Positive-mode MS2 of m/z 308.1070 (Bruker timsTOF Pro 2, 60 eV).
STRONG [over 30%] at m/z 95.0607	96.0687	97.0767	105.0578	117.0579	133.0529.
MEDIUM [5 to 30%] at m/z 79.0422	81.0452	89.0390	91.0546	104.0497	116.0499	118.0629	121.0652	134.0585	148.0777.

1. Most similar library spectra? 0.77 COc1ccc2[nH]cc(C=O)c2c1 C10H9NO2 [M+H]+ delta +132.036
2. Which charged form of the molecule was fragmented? [M+H]+
3. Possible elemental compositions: C14H15ClFN5 (-0.9 ppm), C14H17N3O3S (+2.2 ppm), C10H21F3NO2PS (+4.7 ppm), C14H14FN3O4 (+9.4 ppm); 45 CHNOPSFCl formulas within 10 ppm
4. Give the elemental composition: C14H17N3O3S
5. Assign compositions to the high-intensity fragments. 133.0529 C8H7NO+, 117.0579 C8H7N+, 105.0578 C7H7N+, 96.0687 C5H8N2+, 95.0607 C5H7N2+
6. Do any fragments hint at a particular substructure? 91.0546 = benzyl/tropylium
7. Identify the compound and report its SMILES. COc1ccc2c(c1)CCN2S(=O)(=O)c1c(C)n[nH]c1C
8. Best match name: 1-[(3,5-dimethyl-1H-pyrazol-4-yl)sulfonyl]-5-methoxy-2,3-dihydro-1H-indole
